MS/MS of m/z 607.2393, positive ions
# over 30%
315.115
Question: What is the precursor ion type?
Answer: [2M+Na]+
Question: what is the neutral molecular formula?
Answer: C15H20N2O2S
Question: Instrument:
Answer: Bruker timsTOF Pro 2
Question: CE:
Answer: 40 eV
Question: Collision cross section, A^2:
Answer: 235.8
